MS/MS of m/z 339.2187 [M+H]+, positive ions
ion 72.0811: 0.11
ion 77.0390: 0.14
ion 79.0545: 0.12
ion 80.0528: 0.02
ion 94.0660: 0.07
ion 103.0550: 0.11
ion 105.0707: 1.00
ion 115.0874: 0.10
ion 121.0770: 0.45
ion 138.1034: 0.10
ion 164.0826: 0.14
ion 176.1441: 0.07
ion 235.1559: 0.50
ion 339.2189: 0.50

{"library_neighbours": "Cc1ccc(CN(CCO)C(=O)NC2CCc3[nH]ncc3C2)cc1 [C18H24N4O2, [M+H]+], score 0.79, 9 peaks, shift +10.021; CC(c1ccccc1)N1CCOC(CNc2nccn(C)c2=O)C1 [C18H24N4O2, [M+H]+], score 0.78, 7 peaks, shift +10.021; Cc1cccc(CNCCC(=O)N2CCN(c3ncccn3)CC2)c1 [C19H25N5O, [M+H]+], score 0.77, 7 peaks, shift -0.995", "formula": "C20H26N4O", "diagnostic_ions": "77.0390 = phenyl", "smiles": "CC(c1ccccc1)N(CC1CC1)C(=O)NC1CCc2[nH]ncc2C1", "instrument": "Bruker timsTOF Pro 2", "collision_energy": "stepped 20/40/60 eV", "ccs": "180.6"}
